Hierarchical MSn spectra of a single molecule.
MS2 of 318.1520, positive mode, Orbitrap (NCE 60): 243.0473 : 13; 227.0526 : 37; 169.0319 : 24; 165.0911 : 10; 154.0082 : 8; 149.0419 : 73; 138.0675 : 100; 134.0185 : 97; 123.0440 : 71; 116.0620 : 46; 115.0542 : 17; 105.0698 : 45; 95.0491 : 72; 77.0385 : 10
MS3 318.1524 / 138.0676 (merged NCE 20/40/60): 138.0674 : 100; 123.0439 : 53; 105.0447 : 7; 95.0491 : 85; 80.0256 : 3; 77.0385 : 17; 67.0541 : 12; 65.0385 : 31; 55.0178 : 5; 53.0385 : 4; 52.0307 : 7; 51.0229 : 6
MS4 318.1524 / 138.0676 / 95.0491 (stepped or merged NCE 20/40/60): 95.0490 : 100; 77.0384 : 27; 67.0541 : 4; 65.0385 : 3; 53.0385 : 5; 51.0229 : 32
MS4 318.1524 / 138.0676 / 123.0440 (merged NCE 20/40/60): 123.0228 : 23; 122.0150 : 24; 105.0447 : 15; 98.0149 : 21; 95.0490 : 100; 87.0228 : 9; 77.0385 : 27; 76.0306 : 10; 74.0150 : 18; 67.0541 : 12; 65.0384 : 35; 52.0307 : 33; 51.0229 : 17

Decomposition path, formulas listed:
C18H24NO2S+, minus C10H14NS gives C8H10O2+, minus C2H3O gives C6H7O+
C18H24NO2S+, minus C10H14NS gives C8H10O2+, minus CH3 gives C7H7O2+
adduct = [M+H]+
formula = C18H23NO2S
smiles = CNC(C)Cc1ccccc1Sc1ccc(OC)c(OC)c1
